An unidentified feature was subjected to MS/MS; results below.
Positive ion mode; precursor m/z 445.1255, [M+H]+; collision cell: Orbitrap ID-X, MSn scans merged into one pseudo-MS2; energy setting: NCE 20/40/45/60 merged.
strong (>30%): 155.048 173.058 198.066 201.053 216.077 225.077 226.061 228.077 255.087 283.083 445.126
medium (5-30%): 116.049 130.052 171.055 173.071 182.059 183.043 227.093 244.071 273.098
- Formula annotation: C22H16N6O5
- Inferred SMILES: COc1ccc(-n2ncc3c(=O)n(Cc4nc(-c5ccc6c(c5)OCO6)no4)cnc32)cc1
